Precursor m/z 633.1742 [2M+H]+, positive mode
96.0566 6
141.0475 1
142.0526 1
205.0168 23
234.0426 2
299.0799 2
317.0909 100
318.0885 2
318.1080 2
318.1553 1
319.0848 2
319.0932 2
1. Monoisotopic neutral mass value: 316.0839
2. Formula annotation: C14H13ClN6O
3. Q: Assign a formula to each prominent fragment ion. 317.0909 C14H14ClN6O+; 205.0168 C10H6ClN2O+; 96.0566 C4H6N3+
4. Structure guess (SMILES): Cn1cnnc1CNC(=O)c1ccn(-c2ccccc2Cl)n1
5. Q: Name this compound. 1-(2-chlorophenyl)-N-[(4-methyl-4H-1,2,4-triazol-3-yl)methyl]-1H-pyrazole-3-carboxamide
6. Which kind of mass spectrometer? Bruker timsTOF Pro 2
7. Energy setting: stepped 20/40/60 eV
8. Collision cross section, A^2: 232.4
